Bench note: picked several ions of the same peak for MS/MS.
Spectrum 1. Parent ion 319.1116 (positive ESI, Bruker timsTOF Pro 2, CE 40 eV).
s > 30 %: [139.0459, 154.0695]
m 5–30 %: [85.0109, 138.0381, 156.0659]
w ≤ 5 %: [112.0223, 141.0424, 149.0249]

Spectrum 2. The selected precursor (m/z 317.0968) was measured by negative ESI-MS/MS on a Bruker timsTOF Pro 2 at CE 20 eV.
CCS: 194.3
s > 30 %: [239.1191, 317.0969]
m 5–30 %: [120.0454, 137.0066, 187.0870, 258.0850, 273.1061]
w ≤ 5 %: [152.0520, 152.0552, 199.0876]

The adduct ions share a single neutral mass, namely 318.1043 from 319.1116 as [M+H]+, 318.1041 from 317.0968 as [M-H]-.
Question: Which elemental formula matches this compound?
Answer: C16H18N2O3S
Question: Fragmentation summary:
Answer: from the [M+H]+ precursor, 154.0695 C8H12NS+; 139.0459 C7H9NS+; 138.0381 C7H8NS+; 112.0223 C5H6NS+
Question: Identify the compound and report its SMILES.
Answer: CC(C)c1nc(C(C)NC(=O)c2ccc(C(=O)O)cc2)cs1
